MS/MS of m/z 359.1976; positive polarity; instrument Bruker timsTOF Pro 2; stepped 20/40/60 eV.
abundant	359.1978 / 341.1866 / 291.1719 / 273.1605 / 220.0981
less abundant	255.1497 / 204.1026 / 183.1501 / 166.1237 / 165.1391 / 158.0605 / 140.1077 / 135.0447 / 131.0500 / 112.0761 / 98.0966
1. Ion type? [M+H]+
2. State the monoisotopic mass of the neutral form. 358.1893
3. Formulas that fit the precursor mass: C14H32Cl2N4O2 (+0.3 ppm), C23H25F3 (-1.4 ppm), C20H26N2O4 (+3.0 ppm), C18H23FN6O (-3.9 ppm), C19H29F2O2P (+8.4 ppm); 54 CHNOPSFCl formulas within 10 ppm
4. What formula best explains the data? C20H26N2O4
5. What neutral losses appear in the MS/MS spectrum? H2O (water) to 341.1866
6. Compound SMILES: CC1(C)CN(C(=O)C2CC2)CCN1C(=O)CCc1ccc(C(=O)O)cc1
7. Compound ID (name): 4-[3-(4-cyclopropanecarbonyl-2,2-dimethylpiperazin-1-yl)-3-oxopropyl]benzoic acid
